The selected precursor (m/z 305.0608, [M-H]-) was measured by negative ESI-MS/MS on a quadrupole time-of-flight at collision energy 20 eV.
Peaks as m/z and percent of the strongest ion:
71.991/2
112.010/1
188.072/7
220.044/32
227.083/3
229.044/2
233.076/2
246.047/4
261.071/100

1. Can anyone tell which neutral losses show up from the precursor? CO2 (carbon dioxide) to 261.071
2. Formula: C14H14N2O4S
3. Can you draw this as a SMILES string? COCc1cccc(C(=O)NCc2nc(C(=O)O)cs2)c1
